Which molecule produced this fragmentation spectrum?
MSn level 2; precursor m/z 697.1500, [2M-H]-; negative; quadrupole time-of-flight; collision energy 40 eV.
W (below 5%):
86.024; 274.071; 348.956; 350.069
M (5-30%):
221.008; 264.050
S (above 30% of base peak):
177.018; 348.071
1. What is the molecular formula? C17H16FNO4S
2. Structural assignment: O=C(O)CC1CN(C(=O)c2ccc(-c3ccc(F)cc3)s2)CCO1
